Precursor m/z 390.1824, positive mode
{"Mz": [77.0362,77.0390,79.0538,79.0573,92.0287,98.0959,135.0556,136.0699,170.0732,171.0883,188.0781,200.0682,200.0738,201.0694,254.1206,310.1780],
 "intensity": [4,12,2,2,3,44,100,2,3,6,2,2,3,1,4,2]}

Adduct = [M+Na]+
Formula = C18H29N3O3S
Smiles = CC(C)(C)n1nc(C(=O)N(C)C2CCCC2S(C)(=O)=O)cc1C1CC1
Name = 1-tert-butyl-5-cyclopropyl-N-(2-methanesulfonylcyclopentyl)-N-methyl-1H-pyrazole-3-carboxamide
Instrument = Bruker timsTOF Pro 2
Collision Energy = 60 eV
Ccs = 191.6
